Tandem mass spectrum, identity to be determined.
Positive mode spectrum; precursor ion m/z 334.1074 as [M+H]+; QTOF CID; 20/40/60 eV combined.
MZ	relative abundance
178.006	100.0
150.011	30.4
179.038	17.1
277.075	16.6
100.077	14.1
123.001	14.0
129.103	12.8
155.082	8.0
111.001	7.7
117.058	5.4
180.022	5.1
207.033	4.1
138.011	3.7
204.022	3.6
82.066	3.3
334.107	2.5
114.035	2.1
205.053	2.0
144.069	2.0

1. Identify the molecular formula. C15H16ClN5O2
2. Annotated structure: CCNC(=O)C1CN(C(=O)c2cn(-c3cccc(Cl)c3)nn2)C1
